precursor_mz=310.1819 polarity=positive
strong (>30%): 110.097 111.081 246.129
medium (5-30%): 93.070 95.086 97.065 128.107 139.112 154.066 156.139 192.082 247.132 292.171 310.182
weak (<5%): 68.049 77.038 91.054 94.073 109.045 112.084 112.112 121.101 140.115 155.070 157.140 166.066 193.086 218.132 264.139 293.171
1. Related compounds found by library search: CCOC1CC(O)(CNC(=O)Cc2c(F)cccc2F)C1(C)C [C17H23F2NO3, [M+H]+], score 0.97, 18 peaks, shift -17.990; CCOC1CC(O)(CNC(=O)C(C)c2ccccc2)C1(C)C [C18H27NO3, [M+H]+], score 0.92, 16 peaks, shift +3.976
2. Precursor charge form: [M+H]+
3. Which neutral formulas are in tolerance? C10H24FN7OS (-0.3 ppm), C17H24FNO3 (+1.9 ppm), C10H21F2N7O2 (+6.9 ppm), C14H28FNO3S (-9.0 ppm), C12H22F3N5O (-9.8 ppm); 20 CHNOPSFCl formulas within 10 ppm
4. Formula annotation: C17H24FNO3
5. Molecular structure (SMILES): CCOC1CC(O)(CNC(=O)Cc2cccc(F)c2)C1(C)C
6. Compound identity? N-[(3-ethoxy-1-hydroxy-2,2-dimethylcyclobutyl)methyl]-2-(3-fluorophenyl)acetamide
7. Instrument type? Bruker timsTOF Pro 2
8. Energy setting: 20 eV
9. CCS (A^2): 172.9
